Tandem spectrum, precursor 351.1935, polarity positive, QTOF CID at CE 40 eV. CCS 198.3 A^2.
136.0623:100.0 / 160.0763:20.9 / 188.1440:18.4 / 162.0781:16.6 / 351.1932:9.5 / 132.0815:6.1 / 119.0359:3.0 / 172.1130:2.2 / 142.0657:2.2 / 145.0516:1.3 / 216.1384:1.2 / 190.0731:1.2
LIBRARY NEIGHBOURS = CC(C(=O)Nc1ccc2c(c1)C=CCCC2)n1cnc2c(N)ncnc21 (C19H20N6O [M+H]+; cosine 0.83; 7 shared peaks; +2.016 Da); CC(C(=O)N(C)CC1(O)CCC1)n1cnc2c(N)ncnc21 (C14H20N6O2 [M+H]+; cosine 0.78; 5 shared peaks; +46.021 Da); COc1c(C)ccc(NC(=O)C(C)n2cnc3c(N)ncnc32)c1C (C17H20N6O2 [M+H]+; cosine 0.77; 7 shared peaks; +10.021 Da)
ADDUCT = [M+H]+
NEUTRAL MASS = 350.1855
FORMULA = C19H22N6O
FRAGMENTS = 188.1440 C13H18N+, 160.0763 C10H10NO+, 136.0623 C5H6N5+
DIAGNOSTIC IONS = 136.0623 = protonated adenine
RDBE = 12
GROUPS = amide; benzene ring; imidazole; pyrimidine
SMILES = CC(C(=O)Nc1ccc2c(c1)CCCCC2)n1cnc2c(N)ncnc21
